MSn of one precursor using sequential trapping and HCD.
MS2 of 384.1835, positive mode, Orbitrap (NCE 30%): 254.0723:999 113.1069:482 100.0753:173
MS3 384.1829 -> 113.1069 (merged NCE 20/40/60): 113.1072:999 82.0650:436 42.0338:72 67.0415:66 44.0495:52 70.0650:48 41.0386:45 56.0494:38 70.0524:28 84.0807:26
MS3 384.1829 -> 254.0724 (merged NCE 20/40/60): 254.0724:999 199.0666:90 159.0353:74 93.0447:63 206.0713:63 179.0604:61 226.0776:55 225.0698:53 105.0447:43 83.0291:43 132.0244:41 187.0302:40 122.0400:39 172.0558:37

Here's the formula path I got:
C20H23FN5O2+ -(C14H10FN3O2)-> C6H13N2+
C20H23FN5O2+ -(C6H14N2O)-> C14H9FN3O+
State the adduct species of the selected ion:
[M+H]+
What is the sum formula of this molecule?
C20H22FN5O2
Annotation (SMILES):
c1ccc(F)c(-n2ncc(C(=O)N(C)CCCC(=O)NC)c2-n2cccc2)c1
